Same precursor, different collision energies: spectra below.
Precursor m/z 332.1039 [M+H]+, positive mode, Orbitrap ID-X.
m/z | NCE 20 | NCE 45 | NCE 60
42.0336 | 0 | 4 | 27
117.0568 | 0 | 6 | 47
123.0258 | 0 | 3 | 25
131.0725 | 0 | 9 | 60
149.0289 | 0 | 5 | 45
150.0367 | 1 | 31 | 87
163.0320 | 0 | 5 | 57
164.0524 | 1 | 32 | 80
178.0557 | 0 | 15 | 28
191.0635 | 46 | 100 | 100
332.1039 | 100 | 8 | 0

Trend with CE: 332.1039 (C14H17F3N3OS+) dominant early, 191.0635 (C10H11N2S+) dominant late.
{"fragments": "191.0635 C10H11N2S+; 178.0557 C9H10N2S+; 164.0524 C9H10NS+; 163.0320 C8H7N2S+; 150.0367 C8H8NS+; 149.0289 C8H7NS+; 42.0336 C2H4N+", "formula": "C14H16F3N3OS", "smiles": "Cn1cc(-c2ccc(CCNC(=O)CCC(F)(F)F)s2)cn1"}
